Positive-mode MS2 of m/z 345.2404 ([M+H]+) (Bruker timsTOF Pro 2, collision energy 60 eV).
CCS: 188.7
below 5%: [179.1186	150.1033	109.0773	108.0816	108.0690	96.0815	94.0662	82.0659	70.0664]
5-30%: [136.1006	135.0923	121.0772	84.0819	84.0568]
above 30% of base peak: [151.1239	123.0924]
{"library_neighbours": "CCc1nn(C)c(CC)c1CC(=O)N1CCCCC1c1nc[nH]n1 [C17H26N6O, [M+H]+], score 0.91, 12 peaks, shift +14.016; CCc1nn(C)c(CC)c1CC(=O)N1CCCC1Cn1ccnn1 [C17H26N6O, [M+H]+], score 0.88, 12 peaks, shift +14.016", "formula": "C18H28N6O", "smiles": "CCc1nn(C)c(CC)c1CC(=O)N1CCCCC1c1n[nH]c(C)n1"}
